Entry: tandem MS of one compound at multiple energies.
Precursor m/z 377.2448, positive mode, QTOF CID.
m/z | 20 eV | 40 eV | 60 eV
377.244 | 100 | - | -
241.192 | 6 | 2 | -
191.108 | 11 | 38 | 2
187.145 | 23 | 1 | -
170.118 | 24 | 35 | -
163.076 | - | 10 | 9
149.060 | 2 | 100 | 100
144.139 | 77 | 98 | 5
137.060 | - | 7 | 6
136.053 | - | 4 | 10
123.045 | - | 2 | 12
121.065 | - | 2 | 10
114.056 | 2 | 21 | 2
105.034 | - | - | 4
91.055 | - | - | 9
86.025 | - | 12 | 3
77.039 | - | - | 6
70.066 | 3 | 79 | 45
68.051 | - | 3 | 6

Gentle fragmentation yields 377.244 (C21H33N2O4+) as the main ion, while stronger fragmentation makes 149.060 (C9H9O2+) the main ion.
- Fragmented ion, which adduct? [M+H]+
- Give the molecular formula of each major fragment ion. 191.108 C12H15O2+; 187.145 C9H19N2O2+; 170.118 C9H16NO2+; 149.060 C9H9O2+; 144.139 C8H18NO+; 136.053 C8H8O2+; 123.045 C7H7O2+; 114.056 C5H8NO2+
- What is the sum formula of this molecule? C21H32N2O4
- Resolved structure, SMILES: CC(C)COC1CCN(C(=O)NCC(C)(C)c2ccc3c(c2)OCCO3)C1
